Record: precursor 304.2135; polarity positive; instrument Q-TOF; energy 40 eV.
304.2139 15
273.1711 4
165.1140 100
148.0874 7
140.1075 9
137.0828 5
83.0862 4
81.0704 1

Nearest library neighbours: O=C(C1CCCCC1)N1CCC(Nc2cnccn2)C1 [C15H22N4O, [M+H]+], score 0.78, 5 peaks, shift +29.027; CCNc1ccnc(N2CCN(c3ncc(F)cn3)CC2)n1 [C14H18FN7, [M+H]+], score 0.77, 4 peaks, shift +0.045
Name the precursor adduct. [M+H]+
Elemental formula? C16H25N5O
Double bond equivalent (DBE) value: 7
Can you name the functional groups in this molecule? amide; pyrimidine
Elucidated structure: CNC(=O)C1CCC(Nc2nc(N)nc3c2CCCC3)CC1
